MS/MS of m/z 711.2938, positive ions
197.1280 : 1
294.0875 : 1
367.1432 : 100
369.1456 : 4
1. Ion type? [2M+Na]+
2. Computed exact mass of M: 344.1536
3. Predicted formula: C19H21FN2O3
4. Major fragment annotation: 367.1432 C19H21FN2NaO3+
5. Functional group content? amide, alcohol, benzene ring, piperidine, aryl fluoride
6. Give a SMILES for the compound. CNC(=O)CC1(O)CCCN(C(=O)c2ccc(F)c3ccccc23)C1
7. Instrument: Bruker timsTOF Pro 2
8. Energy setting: 40 eV
9. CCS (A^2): 255.0
